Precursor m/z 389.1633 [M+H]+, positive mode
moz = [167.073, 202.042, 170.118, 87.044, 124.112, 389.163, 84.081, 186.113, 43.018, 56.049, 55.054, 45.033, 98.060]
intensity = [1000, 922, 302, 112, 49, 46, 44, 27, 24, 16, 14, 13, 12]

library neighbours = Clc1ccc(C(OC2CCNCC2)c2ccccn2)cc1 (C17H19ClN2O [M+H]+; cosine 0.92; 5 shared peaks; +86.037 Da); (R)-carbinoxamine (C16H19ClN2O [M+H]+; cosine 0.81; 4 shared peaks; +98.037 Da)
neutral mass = 388.1554
candidate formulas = C14H25ClN8OS (-0.1 ppm), C21H25ClN2O3 (+1.7 ppm), C19H24N4O3S (-2.3 ppm), C19H30ClO4P (-2.6 ppm), C13H29ClN4O5S (+3.4 ppm); 55 CHNOPSFCl formulas within 5 ppm
formula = C21H25ClN2O3
diagnostic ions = 84.081 = tetrahydropyridinium (piperidine type)
class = Benzene and substituted derivatives / Benzylethers
groups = carboxylic acid, tertiary amine, benzene ring, pyridine, piperidine, aryl chloride
name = Bepotastine
smiles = O=C(O)CCCN1CCC(OC(c2ccc(Cl)cc2)c2ccccn2)CC1
instrument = Orbitrap ID-X
collision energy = NCE 20/30/60 merged
